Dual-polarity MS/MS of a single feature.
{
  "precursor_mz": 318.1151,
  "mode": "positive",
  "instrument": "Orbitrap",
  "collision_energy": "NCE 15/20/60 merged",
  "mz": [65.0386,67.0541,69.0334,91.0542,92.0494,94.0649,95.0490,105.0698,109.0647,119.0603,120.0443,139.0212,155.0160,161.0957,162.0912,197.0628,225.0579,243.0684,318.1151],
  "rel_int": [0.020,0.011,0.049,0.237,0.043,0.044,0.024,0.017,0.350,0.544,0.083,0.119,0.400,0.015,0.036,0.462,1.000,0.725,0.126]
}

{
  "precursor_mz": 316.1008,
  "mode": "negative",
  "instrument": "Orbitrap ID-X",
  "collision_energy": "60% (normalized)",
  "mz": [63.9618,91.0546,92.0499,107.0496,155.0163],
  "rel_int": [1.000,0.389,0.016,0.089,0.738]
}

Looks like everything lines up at 317.1078 from 318.1151 as [M+H]+, 317.1081 from 316.1008 as [M-H]- neutral.
1. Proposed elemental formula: C17H19NO3S
2. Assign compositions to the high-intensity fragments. from the [M+H]+ precursor, 225.0579 C11H13O3S+; 197.0628 C10H13O2S+; 155.0160 C7H7O2S+; 139.0212 C7H7OS+; 91.0542 C7H7+
3. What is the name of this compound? N-phenyl-4-tosylbutanamide
4. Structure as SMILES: C(CC(=O)Nc1ccccc1)CS(=O)(=O)c1ccc(C)cc1
